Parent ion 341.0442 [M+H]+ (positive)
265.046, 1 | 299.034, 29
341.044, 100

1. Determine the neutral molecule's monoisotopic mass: 340.0374
2. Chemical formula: C14H16N2O2S3
3. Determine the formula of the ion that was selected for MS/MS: C14H17N2O2S3+
4. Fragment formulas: 299.034 C12H15N2OS3+
5. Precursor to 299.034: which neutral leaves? C2H2O
6. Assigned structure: CC(=O)CSc1nc(SCC(C)=O)c2c(C)c(C)sc2n1
7. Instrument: Orbitrap ID-X
8. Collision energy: NCE 20%
